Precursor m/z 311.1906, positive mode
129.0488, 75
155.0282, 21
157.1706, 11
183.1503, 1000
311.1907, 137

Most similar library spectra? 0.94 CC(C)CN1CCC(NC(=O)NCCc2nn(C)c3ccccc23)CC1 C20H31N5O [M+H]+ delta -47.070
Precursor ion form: [M+H]+
Candidate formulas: C15H26N4OS (+1.9 ppm), C12H24F2N4O3 (+5.4 ppm), C8H23FN10S (+6.9 ppm), C17H24F2N2O (-7.6 ppm); 20 CHNOPSFCl formulas within 10 ppm
Suggest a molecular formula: C15H26N4OS
Give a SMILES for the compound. CC1(C)CC(NC(=O)NCCc2nccs2)CC(C)(C)N1
Which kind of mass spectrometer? Bruker timsTOF Pro 2
Which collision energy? 20 eV
Collision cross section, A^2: 174.1
